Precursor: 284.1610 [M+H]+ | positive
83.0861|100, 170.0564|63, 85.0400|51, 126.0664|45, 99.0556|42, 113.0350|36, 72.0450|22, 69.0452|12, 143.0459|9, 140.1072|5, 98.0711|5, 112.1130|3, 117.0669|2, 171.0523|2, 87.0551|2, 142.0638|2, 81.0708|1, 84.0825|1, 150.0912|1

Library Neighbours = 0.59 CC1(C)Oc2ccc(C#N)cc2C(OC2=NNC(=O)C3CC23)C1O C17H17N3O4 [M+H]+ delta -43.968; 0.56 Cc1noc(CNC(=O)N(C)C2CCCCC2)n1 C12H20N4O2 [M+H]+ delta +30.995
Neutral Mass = 283.1532
Formula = C13H21N3O4
Fragments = 170.0564 C6H8N3O3+, 85.0400 C3H5N2O+, 83.0861 C6H11+
Smiles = c1(COC)nn(CC(=O)N(C)C2CCCCC2)c(=O)o1
Instrument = Bruker timsTOF Pro 2
Collision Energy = 40 eV
Ccs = 168.7
